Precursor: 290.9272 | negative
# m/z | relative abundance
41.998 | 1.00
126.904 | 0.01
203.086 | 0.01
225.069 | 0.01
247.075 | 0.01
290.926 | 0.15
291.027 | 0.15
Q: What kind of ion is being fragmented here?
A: [M-H]-
Q: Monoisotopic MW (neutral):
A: 291.9345
Q: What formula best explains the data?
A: C7H5IN2O3
Q: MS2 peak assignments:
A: 41.998 CNO-
Q: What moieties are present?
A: amide; nitro; benzene ring
Q: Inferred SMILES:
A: NC(=O)c1ccc(I)c([N+](=O)[O-])c1
Q: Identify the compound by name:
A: 4-Iodo-3-nitrobenzamide
Q: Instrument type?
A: Orbitrap ID-X
Q: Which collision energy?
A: NCE 20
